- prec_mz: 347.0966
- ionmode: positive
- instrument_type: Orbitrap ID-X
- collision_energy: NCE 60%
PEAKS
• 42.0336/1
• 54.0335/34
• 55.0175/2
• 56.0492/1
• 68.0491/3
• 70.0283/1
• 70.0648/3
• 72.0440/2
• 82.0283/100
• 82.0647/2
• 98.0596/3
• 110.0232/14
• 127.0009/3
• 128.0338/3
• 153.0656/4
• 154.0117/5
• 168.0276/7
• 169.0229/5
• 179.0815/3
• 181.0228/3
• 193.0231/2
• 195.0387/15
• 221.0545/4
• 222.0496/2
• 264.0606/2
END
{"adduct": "[M+H]+", "neutral_mass": "346.0900", "formula": "C16H15FN4O2S", "rdbe": "11", "smiles": "s1c(N2CCN(C(=O)c3cc(C)on3)CC2)nc2ccc(F)cc12"}
